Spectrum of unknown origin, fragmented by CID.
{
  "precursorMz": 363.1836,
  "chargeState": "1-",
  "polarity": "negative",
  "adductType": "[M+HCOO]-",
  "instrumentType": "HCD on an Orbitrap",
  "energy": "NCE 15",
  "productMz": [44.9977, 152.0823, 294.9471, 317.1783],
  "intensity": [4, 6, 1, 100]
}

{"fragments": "317.1783 C17H22FN4O-, 152.0823 C7H10N3O-", "neutral_losses": "CH2O2 (formic acid from the adduct) to 317.1783", "formula": "C17H23FN4O", "rdbe": "8", "groups": "amide, tertiary amine, benzene ring, pyrazole, aryl fluoride", "name": "N-[2-(dimethylamino)-2-(3-fluorophenyl)ethyl]-3-propyl-1H-pyrazole-5-carboxamide", "smiles": "CCCc1cc(C(=O)NCC(c2cccc(F)c2)N(C)C)n[nH]1"}
